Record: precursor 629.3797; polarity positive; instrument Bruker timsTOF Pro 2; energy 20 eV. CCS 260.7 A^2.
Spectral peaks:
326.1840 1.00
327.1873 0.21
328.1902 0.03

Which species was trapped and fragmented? [2M+Na]+. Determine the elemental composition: C17H25N3O2. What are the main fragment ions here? 326.1840 C17H25N3NaO2+.
